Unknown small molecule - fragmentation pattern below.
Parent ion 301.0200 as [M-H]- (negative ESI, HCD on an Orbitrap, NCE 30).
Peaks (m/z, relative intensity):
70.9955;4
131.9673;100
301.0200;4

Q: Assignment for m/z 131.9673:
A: C4H3ClNS-
Q: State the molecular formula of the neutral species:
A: C15H11ClN2OS
Q: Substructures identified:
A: amide, benzene ring, thiazole, aryl chloride
Q: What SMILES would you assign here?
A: Cc1nc(Cl)sc1C(=O)Nc1ccc2ccccc2c1
